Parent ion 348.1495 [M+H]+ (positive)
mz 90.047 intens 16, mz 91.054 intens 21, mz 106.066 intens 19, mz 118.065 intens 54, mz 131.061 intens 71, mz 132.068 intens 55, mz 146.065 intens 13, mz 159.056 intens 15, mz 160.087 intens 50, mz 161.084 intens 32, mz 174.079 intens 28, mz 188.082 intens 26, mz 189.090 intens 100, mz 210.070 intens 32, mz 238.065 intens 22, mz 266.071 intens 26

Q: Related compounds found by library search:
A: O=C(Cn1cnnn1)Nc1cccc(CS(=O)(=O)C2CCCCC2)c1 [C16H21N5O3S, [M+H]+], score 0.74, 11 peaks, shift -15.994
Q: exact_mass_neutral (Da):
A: 347.1416
Q: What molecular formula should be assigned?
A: C16H21N5O2S
Q: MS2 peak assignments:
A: 266.071 C10H12N5O2S+, 118.065 C8H8N+, 106.066 C7H8N+, 91.054 C7H7+, 90.047 C7H6+
Q: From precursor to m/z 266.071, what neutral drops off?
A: C6H10
Q: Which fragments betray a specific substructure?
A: 91.054 = benzyl/tropylium
Q: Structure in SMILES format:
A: O=C(Cn1cnnn1)Nc1cccc(CS(=O)C2CCCCC2)c1
Q: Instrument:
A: Bruker timsTOF Pro 2
Q: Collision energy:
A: stepped 20/40/60 eV
Q: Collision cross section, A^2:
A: 176.5
